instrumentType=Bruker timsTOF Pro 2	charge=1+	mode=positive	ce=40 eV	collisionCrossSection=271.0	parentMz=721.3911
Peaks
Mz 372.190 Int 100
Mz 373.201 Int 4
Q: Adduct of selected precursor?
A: [2M+Na]+
Q: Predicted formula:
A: C18H27N3O4
